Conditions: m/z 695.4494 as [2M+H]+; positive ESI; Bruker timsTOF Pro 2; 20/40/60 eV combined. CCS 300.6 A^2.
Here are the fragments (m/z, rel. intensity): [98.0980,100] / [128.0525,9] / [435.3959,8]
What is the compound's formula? C19H29N3O3. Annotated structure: CCOC1(C(=O)Nc2ccc(OC3CCN(C)CC3)nc2)CCCC1.
